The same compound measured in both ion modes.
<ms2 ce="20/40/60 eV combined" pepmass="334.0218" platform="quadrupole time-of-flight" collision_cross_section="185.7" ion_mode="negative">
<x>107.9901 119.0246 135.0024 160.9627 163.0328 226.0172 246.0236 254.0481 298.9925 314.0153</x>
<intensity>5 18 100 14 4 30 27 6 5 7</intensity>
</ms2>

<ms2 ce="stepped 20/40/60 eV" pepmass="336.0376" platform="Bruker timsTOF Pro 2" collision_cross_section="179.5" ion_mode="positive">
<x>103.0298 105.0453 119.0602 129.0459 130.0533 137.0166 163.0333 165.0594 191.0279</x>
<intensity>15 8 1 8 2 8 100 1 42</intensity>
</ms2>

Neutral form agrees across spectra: 335.0291 from 334.0218 as [M-H]-, 335.0303 from 336.0376 as [M+H]+.
FORMULA	C15H11ClFN3OS
FRAGMENTS	from the [M+H]+ precursor, 191.0279 C9H7N2OS+; 137.0166 C6H5N2S+
SMILES	CC(Sc1cc(C#N)ccn1)C(=O)Nc1cc(Cl)ccc1F
